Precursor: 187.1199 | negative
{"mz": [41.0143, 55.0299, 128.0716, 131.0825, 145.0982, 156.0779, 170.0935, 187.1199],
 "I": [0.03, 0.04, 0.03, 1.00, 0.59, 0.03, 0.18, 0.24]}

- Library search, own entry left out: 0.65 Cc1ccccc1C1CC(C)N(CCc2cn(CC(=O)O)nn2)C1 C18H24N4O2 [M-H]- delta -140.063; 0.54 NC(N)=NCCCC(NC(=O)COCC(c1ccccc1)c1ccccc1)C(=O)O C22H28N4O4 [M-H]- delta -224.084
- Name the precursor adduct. [M-H]-
- Which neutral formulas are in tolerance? C7H16N4O2 (-0.8 ppm)
- What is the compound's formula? C7H16N4O2
- MS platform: Orbitrap ID-X
- Collision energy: NCE 20
